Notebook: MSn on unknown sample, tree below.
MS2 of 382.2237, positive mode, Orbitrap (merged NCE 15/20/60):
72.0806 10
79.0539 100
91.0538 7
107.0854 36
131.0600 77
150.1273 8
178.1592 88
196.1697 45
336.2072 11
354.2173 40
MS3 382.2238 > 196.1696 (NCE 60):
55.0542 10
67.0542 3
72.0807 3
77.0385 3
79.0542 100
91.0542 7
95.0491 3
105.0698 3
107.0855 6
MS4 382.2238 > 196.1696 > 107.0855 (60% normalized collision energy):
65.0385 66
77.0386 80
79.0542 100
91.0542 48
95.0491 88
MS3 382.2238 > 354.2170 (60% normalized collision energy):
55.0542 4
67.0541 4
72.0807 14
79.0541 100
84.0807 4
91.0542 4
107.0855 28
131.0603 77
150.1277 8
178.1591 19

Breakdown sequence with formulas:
C21H28N5O2+ -(C9H6N4O)-> C12H22NO+ -(C4H11NO)-> C8H11+
C21H28N5O2+ -(N2)-> C21H28N3O2+
Adduct: [M+H]+
Formula: C21H27N5O2
Smiles: CC1(C)CN(C(=O)Cc2ccc(-n3cnnn3)cc2)CC2(CC3CCC2C3)O1
